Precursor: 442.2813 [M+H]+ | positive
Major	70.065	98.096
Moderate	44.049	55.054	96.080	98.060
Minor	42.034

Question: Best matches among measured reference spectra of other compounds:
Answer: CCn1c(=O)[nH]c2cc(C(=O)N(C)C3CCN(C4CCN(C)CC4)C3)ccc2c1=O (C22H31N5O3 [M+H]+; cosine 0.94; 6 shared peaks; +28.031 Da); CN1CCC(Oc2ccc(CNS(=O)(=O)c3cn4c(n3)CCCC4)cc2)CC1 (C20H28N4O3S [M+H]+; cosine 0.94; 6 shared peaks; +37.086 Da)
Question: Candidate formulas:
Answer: C24H35N5O3 (+0.1 ppm), C23H43Cl2F2N (-0.1 ppm), C16H37ClFN9O2 (-0.6 ppm), C19H44ClN5S2 (+3.1 ppm); 27 CHNOPSFCl formulas within 5 ppm
Question: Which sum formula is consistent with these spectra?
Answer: C24H35N5O3
Question: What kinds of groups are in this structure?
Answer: amide, tertiary amine, benzene ring, piperidine, morpholine, pyrimidine
Question: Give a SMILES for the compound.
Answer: CC(C)CN(C(=O)C1CN(Cc2nc3ccccc3c(=O)[nH]2)CCO1)C1CCN(C)CC1
Question: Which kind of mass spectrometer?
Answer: Orbitrap ID-X
Question: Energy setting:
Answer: NCE 60%
